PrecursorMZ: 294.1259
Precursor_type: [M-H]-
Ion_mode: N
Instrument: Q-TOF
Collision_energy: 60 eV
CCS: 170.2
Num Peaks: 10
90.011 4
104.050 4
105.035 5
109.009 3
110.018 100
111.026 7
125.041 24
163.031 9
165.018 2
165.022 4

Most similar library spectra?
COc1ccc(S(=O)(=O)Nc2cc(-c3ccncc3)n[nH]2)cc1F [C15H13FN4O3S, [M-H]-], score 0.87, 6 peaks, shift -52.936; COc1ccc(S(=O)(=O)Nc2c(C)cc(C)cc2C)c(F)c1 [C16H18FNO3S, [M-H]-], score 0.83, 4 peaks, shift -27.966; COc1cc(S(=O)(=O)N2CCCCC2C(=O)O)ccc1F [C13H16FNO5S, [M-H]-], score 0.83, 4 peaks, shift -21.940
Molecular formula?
C14H18FN3O3
Precursor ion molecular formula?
C14H17FN3O3-
Annotate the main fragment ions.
125.041 C7H6FO-, 111.026 C6H4FO-, 109.009 C6H2FO-, 104.050 C7H6N-
SMILES:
C1(NC(=O)NCc2cc(F)cc(OC)c2)CC(=O)N(C)C1
